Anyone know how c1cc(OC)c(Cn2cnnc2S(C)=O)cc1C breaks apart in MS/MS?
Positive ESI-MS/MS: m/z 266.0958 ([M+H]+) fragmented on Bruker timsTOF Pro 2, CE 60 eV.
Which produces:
high | 77.039 79.055 103.055 105.070
CCS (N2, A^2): 235.1
